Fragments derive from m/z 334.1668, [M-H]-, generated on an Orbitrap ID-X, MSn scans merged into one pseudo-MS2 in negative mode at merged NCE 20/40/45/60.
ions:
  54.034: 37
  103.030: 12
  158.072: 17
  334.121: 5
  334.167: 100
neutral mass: 335.1746
formula: C19H21N5O
precursor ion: C19H20N5O-
smiles: CN(C)c1cccc(C(=O)NCc2cc(-c3cccnc3)nn2C)c1
